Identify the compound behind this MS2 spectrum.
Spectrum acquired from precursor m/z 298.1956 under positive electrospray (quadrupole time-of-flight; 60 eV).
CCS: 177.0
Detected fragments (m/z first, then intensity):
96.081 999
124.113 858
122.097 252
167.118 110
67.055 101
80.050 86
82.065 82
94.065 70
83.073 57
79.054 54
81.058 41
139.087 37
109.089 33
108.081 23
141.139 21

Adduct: [M+H]+
Formula: C15H27N3OS
Smiles: CSC1CCC(NC(=O)NC2CCN3CCCCC23)C1
Name: 3-[3-(methylsulfanyl)cyclopentyl]-1-(octahydroindolizin-1-yl)urea
